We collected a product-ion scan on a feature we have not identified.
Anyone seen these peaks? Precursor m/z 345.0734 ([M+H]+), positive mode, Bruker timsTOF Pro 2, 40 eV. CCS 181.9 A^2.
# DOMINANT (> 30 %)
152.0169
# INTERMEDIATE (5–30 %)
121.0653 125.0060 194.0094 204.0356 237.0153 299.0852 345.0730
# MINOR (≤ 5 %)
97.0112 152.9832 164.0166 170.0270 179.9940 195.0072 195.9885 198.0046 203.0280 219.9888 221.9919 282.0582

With [M+H]+ as the ion type, we get M = 345.0734 - 1.0073 = 344.0661.
Candidates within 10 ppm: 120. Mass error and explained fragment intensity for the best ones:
C14H17FN2O3S2 -1.0 ppm, 98%
C12H11F3N6OS -1.7 ppm, 98%
C11H15F3N2O5S +2.2 ppm, 99%
C17H16N2O2S2 +2.3 ppm, 100%
C13H12F3N4O2P +3.3 ppm, 100%
Parsimony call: C17H16N2O2S2 (+2.3 ppm, RDBE 11) beats C13H12F3N4O2P, which covers the fragments equally but needs more heteroatom kinds.
Going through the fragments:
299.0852 C16H15N2O2S+, loss of CH2S
237.0153 C10H9N2OS2+, loss of C7H8O
204.0356 C10H8N2OS+, loss of C7H9OS
203.0280 C10H7N2OS+, loss of C7H10OS
121.0653 C8H9O+, loss of C9H8N2OS2
Assign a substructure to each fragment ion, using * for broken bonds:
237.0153 *Cc1nc2sc3c(c2c(=O)[nH]1)CCSC3
121.0653 *Cc1cccc(OC)c1
Answer: C17H16N2O2S2, COc1cccc(Cc2nc3sc4c(c3c(=O)[nH]2)CCSC4)c1
